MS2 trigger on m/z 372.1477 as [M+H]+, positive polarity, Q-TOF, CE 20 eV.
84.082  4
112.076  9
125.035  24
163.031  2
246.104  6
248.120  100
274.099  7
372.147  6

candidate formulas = C10H25N7O4S2 (-1.4 ppm), C12H23ClF5N3O2 (+1.4 ppm), C18H18FN5O3 (+2.8 ppm), C15H23Cl2N7 (+3.3 ppm), C17H22FNO7 (+6.4 ppm); 79 CHNOPSFCl formulas within 10 ppm
formula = C18H18FN5O3
precursor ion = C18H19FN5O3+
fragments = 274.099 C14H13FN3O2+; 248.120 C13H15FN3O+; 246.104 C13H13FN3O+; 112.076 C6H10NO+; 84.082 C5H10N+
diagnostic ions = 84.082 = tetrahydropyridinium (piperidine type)
groups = urea, benzene ring, piperidine, aryl fluoride
name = 3-[3-(4-fluorophenyl)-1,2,4-oxadiazol-5-yl]-N-(5-methyl-1,2-oxazol-3-yl)piperidine-1-carboxamide
smiles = N1(C(=O)Nc2cc(C)on2)CCCC(c2nc(-c3ccc(F)cc3)no2)C1
